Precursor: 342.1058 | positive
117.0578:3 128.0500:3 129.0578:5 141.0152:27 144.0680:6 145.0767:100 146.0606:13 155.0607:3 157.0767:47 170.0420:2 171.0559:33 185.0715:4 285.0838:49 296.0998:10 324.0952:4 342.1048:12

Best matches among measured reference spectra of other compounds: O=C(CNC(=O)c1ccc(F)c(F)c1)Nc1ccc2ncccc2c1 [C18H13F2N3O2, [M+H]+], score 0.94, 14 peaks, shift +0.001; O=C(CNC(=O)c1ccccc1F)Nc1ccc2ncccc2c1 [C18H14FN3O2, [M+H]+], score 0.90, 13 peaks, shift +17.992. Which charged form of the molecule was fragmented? [M+H]+. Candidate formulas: C18H13F2N3O2 (+2.8 ppm), C12H15N5O7 (+4.0 ppm), C10H18ClF2N7S (-4.6 ppm), C10H21Cl2N7S (+8.5 ppm); 81 CHNOPSFCl formulas within 10 ppm. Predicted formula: C18H13F2N3O2. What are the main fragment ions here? 324.0952 C18H12F2N3O+, 296.0998 C17H12F2N3+, 185.0715 C11H9N2O+, 144.0680 C9H8N2+, 141.0152 C7H3F2O+, 129.0578 C9H7N+. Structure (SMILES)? c1ccnc2ccc(NC(=O)CNC(=O)c3cc(F)cc(F)c3)cc12. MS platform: Bruker timsTOF Pro 2. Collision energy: 40 eV. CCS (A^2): 185.8.
